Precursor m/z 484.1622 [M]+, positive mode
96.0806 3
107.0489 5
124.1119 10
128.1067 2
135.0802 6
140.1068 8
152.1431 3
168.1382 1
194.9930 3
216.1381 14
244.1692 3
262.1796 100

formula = C26H30NO4S2+
fragments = 262.1796 C16H24NO2+, 216.1381 C14H18NO+, 124.1119 C8H14N+
class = Organoheterocyclic compounds / Quinuclidines
smiles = c1ccsc1C(O)(C(=O)OC1C[N+]2(CCCOc3ccccc3)CCC1CC2)c1cccs1
name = Aclidinium
instrument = Orbitrap ID-X
collision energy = NCE 45%
